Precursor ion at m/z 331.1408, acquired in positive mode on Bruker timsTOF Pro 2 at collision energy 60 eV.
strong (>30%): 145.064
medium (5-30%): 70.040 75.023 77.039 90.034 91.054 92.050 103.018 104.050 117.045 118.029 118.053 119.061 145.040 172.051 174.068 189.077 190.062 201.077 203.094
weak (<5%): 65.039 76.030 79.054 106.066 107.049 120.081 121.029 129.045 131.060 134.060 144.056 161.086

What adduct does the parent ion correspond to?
[M+H]+
Q: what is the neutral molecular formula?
C16H18N4O4
Resolved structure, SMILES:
O=C(O)CN(C(=O)c1ccc(-n2cncn2)cc1)C1CCOCC1
Name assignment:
2-[N-(oxan-4-yl)-1-[4-(1H-1,2,4-triazol-1-yl)phenyl]formamido]acetic acid
